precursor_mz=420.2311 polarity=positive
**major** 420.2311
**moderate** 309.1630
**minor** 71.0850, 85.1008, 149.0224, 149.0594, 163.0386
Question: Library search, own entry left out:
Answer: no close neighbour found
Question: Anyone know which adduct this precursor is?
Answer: [M+H]+
Question: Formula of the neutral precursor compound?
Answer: C22H33N3O3S
Question: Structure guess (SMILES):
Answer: CCCc1ccc(S(=O)(=O)N2CCCN(C3CCN(CC4CC4)C3=O)CC2)cc1
Question: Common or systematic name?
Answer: 1-(CYCLOPROPYLMETHYL)-3-[4-(4-PROPYLBENZENESULFONYL)-1,4-DIAZEPAN-1-YL]PYRROLIDIN-2-ONE
Question: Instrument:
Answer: Orbitrap ID-X
Question: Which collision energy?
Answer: NCE 20
